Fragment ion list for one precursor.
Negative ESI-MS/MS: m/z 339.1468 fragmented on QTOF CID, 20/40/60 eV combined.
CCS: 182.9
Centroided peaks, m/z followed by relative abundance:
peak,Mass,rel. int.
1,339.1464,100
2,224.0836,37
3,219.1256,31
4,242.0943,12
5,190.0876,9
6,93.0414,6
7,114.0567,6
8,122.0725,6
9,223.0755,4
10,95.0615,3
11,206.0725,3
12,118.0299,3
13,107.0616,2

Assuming [M-H]-, subtracting the adduct gives 339.1468 + 1.0073 = 340.1541 Da for the neutral.
10 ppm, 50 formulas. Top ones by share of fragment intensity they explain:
C18H20N4O3 +1.6 ppm, 100%
C12H21N8O2P +4.6 ppm, 100%
C11H17FN10O2 +6.1 ppm, 100%
Candidate C18H20N4O3 preferred (+1.6 ppm, RDBE 11); candidates such as C12H21N8O2P achieve the same coverage only with more heteroatom kinds.
Fragment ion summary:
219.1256 C11H15N4O-, loss of C7H4O2
190.0876 C11H12NO2-, loss of C7H7N3O
122.0725 C6H8N3-, loss of C12H11NO3
95.0615 C5H7N2-, loss of C13H12N2O3
Explained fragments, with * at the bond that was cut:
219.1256 *N1CCCC1C(=O)NCc1ccnc(C)n1
190.0876 *C1CCCN1C(=O)c1ccccc1O
122.0725 *NCc1ccnc(C)n1
95.0615 *c1ccnc(C)n1
The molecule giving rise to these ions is C(=O)(NCc1ccnc(C)n1)C1CCCN1C(=O)c1ccccc1O (C18H20N4O3).
